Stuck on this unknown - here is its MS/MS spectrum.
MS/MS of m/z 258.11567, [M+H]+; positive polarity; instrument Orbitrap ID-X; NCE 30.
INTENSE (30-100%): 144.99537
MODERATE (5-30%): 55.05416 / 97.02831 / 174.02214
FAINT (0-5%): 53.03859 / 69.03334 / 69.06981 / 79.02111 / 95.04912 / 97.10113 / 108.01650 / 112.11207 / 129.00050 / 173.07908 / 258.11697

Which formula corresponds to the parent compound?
C12H19NO3S
Translate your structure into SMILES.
c1(S(=O)(=O)N2CC(CC)(CC)C2)ccc(C)o1
